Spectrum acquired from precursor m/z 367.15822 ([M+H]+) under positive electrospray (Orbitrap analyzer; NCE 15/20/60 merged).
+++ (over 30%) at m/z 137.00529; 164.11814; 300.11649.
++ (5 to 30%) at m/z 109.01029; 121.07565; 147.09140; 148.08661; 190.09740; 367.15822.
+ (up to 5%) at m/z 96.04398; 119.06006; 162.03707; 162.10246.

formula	C20H22N4OS
rdbe	12
groups	amide; aniline nitrogen; pyridine; piperazine; thiophene
smiles	O=C(CC(c1cccs1)n1cccc1)N1CCN(c2ccccn2)CC1
